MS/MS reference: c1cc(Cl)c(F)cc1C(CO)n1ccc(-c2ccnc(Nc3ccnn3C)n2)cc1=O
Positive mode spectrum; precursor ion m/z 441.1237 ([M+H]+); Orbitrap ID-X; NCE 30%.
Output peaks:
#ProductMz  Abundance  ion
109.0448  4  C7H6F+
125.0153  5  C7H6Cl+
137.0398  4  C8H6FO+
153.0103  6  C8H6ClO+
173.0168  21  C8H7ClFO+
269.1151  100  C13H13N6O+
